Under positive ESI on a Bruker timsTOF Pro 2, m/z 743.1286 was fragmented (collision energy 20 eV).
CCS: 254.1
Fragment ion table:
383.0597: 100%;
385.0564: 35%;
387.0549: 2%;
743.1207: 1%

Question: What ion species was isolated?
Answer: [2M+Na]+
Question: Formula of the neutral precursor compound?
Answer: C18H17ClN2O2S
